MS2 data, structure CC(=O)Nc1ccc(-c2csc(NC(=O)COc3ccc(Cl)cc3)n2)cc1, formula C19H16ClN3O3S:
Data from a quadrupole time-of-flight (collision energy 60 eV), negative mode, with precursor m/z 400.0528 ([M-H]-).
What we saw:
Abundant, > 30 % | 126.9956
Less abundant, 5–30 % | 151.0065,174.0245
Low abundance, ≤ 5 % | 147.0133,159.0554,162.0255,190.0320,205.0441,230.0376,231.0454
